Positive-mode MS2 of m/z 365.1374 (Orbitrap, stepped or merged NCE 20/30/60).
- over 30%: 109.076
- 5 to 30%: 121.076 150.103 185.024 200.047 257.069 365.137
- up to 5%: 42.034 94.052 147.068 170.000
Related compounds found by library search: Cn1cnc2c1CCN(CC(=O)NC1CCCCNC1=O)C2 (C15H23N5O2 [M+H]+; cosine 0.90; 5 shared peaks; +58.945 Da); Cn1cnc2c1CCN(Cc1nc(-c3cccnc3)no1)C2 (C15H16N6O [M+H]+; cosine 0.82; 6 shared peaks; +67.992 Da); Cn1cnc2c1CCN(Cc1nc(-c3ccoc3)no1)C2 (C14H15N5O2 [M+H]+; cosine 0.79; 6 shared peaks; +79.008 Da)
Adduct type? [M+H]+
Formula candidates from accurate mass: C17H21ClN4O3 (-0.3 ppm), C11H24F3N4O2PS (-2.3 ppm), C11H22ClN8O2P (+2.6 ppm), C23H24S2 (-5.0 ppm); 55 CHNOPSFCl formulas within 5 ppm
Provide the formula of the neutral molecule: C17H21ClN4O3
For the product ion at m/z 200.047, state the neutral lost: C8H11N3O
Give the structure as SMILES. c1(OC)cc(OC)c(Cl)cc1NC(=O)CN1CCc2c(ncn2C)C1
